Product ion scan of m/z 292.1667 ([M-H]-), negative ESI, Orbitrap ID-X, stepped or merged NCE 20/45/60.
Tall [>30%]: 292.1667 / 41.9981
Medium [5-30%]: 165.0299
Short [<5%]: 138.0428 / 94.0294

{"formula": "C15H23N3O3", "diagnostic_ions": "41.9981 = cyanate", "groups": "amide, pyrimidine", "smiles": "Cc1[nH]c(=O)[nH]c(=O)c1CC(=O)N1CC(C)CCCC1C"}
